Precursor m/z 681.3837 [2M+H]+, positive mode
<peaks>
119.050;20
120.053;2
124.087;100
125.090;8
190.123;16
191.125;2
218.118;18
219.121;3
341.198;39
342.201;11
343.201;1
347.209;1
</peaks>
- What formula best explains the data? C19H24N4O2
- Index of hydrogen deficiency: 10
- Which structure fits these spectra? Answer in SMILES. n1cc2c([nH]1)CCN(C(=O)C(NC(=O)c1ccccc1C)C(C)C)C2
- Instrument: Bruker timsTOF Pro 2
- Collision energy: stepped 20/40/60 eV
- Collision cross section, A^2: 255.8
